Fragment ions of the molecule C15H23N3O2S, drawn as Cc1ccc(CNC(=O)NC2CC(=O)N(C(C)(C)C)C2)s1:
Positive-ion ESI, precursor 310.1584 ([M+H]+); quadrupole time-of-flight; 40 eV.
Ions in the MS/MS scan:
'111.027': 100.0, '127.051': 32.3, '84.045': 21.3, '139.051': 5.0,
'96.045': 3.9, '77.039': 3.5, '101.071': 2.2, '156.077': 2.2
Collision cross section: 175.8
